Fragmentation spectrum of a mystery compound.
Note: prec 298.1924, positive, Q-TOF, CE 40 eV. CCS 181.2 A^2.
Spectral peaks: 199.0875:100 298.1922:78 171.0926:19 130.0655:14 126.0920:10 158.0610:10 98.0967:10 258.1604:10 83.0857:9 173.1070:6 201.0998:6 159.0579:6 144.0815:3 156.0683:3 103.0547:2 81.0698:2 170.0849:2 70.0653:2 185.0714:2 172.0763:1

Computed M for [M+H]+: 298.1924 - 1.0073 = 297.1851
Searched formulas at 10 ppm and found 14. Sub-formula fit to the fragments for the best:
C10H25ClFN7 +2.4 ppm, 67%
C18H23N3O +3.4 ppm, 95%
C8H21F2N9O +4.7 ppm, 92%
C10H27N5O3S +5.6 ppm, 72%
Preferred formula C18H23N3O -- +3.4 ppm, RDBE 9, strongest fragment support.
Peak-by-peak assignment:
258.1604 C15H20N3O+, loss of C3H4
199.0875 C12H11N2O+, loss of C6H13N
171.0926 C11H11N2+, loss of C7H13NO
158.0610 C10H8NO+, loss of C8H16N2
130.0655 C9H8N+, loss of C9H16N2O
126.0920 C7H12NO+, loss of C11H12N2
98.0967 C6H12N+, loss of C12H12N2O
All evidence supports C18H23N3O with the connectivity Cc1cc(C)n(-c2ccc(C(=O)N3CCCCCC3)cc2)n1.
